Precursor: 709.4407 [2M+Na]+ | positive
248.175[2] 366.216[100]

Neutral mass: 343.2260
What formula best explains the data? C20H29N3O2
Write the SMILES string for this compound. C1(CC)CN2CCCCC2CN1C(=O)CNC(=O)Cc1ccccc1
MS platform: Bruker timsTOF Pro 2
Energy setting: 20/40/60 eV combined
Collision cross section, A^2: 272.1
